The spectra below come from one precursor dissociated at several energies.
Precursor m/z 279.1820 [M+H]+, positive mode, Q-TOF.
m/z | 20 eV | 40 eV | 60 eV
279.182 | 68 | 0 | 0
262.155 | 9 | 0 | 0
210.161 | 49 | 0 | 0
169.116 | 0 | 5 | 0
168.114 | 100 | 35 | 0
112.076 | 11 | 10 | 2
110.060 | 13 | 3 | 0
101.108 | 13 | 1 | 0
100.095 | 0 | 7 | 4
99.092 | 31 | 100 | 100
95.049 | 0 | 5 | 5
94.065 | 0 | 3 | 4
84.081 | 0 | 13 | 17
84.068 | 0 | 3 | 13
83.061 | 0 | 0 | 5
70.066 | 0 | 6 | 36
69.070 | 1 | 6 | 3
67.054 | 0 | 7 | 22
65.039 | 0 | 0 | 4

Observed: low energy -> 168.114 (C8H14N3O+) base peak; high energy -> 99.092 (C5H11N2+) base peak.
1. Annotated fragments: 210.161 C11H20N3O+, 168.114 C8H14N3O+, 112.076 C6H10NO+, 110.060 C6H8NO+, 101.108 C5H13N2+, 99.092 C5H11N2+, 84.081 C5H10N+, 84.068 C4H8N2+
2. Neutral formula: C14H22N4O2
3. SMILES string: NC1CCCC1C(=O)N1CCN(Cc2ccon2)CC1
4. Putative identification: 2-{4-[(1,2-oxazol-3-yl)methyl]piperazine-1-carbonyl}cyclopentan-1-amine
